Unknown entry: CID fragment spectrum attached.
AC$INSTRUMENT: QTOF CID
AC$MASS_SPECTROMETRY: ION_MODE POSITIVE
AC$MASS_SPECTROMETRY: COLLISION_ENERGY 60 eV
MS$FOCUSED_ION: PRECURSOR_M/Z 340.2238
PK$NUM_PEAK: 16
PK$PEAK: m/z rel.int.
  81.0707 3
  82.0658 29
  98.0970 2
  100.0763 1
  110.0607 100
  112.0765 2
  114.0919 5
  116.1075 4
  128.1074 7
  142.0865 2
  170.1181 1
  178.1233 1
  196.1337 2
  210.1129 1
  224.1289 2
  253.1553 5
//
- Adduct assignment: [M+H]+
- What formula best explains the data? C17H29N3O4
- Enter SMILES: O=C1CC(C(=O)N2CCC(CO)CC2)CN1CCN1CCOCC1
- Can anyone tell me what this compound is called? 4-[4-(hydroxymethyl)piperidine-1-carbonyl]-1-[2-(morpholin-4-yl)ethyl]pyrrolidin-2-one
